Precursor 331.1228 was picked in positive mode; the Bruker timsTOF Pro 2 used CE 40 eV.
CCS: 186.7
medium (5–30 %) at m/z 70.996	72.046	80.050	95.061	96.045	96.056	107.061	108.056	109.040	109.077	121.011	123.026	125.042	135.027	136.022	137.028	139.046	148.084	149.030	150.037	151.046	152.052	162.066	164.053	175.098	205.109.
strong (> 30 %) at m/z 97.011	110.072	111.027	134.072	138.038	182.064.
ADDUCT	[M+H]+
NEUTRAL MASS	330.1150
PRECURSOR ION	C16H19N4O2S+
FRAGMENTS	182.064 C9H12NOS+, 162.066 C8H8N3O+, 152.052 C8H10NS+, 138.038 C7H8NS+, 134.072 C7H8N3+, 111.027 C6H7S+, 97.011 C5H5S+, 96.045 C5H6NO+
FORMULA	C16H18N4O2S
RDBE	10
GROUPS	tertiary amine; morpholine; thiophene; pyrazole
SMILES	Cn1cc(-c2cc(CN3CCOC(c4ccsc4)C3)on2)cn1
NAME	4-{[3-(1-methyl-1H-pyrazol-4-yl)-1,2-oxazol-5-yl]methyl}-2-(thiophen-3-yl)morpholine
